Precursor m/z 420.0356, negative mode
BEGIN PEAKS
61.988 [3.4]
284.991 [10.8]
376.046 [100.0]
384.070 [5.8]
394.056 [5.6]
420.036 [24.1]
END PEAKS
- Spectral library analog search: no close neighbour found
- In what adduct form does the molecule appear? [M-H]-
- Monoisotopic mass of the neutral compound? 421.0442
- Suggest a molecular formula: C22H15NO4S2
- Predicted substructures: carboxylic acid, lactam, thioether, benzene ring, furan
- Chemical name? Leukadherin-1
- Give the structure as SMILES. c1(C(=O)O)ccc(-c2ccc(C=C3SC(=S)N(Cc4ccccc4)C3=O)o2)cc1
- Instrument: Orbitrap ID-X
- Which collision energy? NCE 20%
